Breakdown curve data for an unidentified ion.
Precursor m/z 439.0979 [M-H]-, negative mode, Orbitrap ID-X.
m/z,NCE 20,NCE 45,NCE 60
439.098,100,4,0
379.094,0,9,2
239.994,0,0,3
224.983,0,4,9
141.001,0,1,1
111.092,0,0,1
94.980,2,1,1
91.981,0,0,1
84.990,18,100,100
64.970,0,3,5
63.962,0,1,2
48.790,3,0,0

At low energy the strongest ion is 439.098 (C17H22F3N2O4S2-), but at high energy 84.990 (CF3O-) outgrows it.
Give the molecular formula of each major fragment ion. 84.990 CF3O-
Which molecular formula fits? C17H23F3N2O4S2
What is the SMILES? O=S(=O)(NCC1(N2CCSCC2)CCOCC1)c1ccccc1OC(F)(F)F
